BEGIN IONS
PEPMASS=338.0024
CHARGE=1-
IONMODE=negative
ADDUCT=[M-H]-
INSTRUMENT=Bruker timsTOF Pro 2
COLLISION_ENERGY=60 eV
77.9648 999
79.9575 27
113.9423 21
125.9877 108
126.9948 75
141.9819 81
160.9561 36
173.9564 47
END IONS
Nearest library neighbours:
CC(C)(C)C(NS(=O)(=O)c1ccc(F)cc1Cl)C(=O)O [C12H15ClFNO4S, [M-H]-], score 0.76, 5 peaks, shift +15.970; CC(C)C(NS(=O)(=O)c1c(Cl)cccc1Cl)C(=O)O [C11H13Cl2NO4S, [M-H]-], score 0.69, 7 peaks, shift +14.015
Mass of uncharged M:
339.0099
Formulas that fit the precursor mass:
C12H15Cl2NO4S (-0.6 ppm), C9H11F5NO3PS (-6.1 ppm), C9H14ClF3NO3PS (+7.1 ppm), C13H3FN7O2P (+7.9 ppm); 110 CHNOPSFCl formulas within 10 ppm
Which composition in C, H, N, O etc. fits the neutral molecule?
C12H15Cl2NO4S
Deduce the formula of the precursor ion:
C12H14Cl2NO4S-
Which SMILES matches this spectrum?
CC(C)CC(NS(=O)(=O)c1c(Cl)cccc1Cl)C(=O)O
